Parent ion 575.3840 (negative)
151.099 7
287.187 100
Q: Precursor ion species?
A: [2M-H]-
Q: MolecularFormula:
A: C16H24N4O
Q: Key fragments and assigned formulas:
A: 287.187 C16H23N4O-, 151.099 C7H11N4-
Q: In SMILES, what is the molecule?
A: [nH]1cnnc1C1CCN(C(=O)C2CCC3CC3CC2)CC1
Q: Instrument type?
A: Bruker timsTOF Pro 2
Q: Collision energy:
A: 40 eV
Q: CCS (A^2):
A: 255.3
